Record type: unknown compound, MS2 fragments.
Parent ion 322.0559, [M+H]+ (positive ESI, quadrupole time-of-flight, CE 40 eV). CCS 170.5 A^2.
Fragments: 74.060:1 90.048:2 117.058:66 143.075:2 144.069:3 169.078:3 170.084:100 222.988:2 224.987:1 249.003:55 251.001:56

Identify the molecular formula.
C14H16BrN3O
What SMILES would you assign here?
CCC(=O)NC(C)c1nc(-c2ccc(Br)cc2)c[nH]1
Exam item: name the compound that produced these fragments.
N-{1-[4-(4-bromophenyl)-1H-imidazol-2-yl]ethyl}propanamide
